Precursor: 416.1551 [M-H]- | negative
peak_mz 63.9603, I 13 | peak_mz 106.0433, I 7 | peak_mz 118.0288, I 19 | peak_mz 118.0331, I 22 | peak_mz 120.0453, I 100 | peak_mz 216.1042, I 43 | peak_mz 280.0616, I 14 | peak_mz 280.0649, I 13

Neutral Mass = 417.1610
Formula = C22H27NO5S
Fragments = 280.0649 C13H14NO4S-, 216.1042 C13H14NO2-, 118.0331 C4H8NOS-, 106.0433 C7H6O-
Smiles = c1(CC(NC(=O)CC2CCS(=O)(=O)C2)c2ccc(OC)cc2)ccc(OC)cc1
Instrument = Bruker timsTOF Pro 2
Collision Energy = 60 eV
Ccs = 205.7
